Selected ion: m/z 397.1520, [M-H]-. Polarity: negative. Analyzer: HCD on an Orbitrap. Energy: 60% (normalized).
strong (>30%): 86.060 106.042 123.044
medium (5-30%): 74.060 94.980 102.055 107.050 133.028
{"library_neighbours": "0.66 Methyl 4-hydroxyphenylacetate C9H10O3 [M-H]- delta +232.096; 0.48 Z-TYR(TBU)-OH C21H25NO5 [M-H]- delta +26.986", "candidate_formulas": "C26H20F2N2 (-0.4 ppm), C20H22N4O5 (+0.6 ppm), C18H30ClF2O3P (+0.9 ppm), C17H29ClF2N2O2S (-3.4 ppm), C13H19FN10O4 (+4.5 ppm); 59 CHNOPSFCl formulas within 5 ppm", "formula": "C20H22N4O5", "fragments": "107.050 C7H7O-, 74.060 C3H8NO-", "class": "Phenylpropanoids and polyketides > Depsides and depsidones", "name": "Camostat Mesilate", "smiles": "CN(C)C(=O)COC(=O)Cc1ccc(OC(=O)c2ccc(N=C(N)N)cc2)cc1"}
